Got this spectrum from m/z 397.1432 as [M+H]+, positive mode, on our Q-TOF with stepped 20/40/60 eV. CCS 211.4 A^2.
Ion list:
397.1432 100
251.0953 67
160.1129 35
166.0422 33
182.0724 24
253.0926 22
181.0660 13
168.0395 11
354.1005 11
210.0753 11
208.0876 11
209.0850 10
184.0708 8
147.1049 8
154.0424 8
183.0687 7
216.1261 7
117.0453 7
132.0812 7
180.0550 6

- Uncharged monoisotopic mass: 396.1353
- Determine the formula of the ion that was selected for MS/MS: C21H22ClN4O2+
- Which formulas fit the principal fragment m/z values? 354.1005 C19H17ClN3O2+; 251.0953 C13H16ClN2O+; 209.0850 C11H14ClN2+; 208.0876 C13H10N3+; 182.0724 C10H13ClN+; 166.0422 C9H9ClN+; 160.1129 C11H14N+; 147.1049 C10H13N+
- Fragment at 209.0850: C11H14ClN2+
- Anyone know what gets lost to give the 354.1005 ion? C2H5N
- What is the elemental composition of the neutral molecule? C21H21ClN4O2
- Ring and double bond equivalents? 13
- What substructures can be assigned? amide, aniline nitrogen, nitrile, benzene ring, piperazine, aryl chloride
- Structure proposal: CCc1ccc(N2CCN(C(=O)C(=O)Nc3ccc(C#N)cc3)CC2)cc1Cl
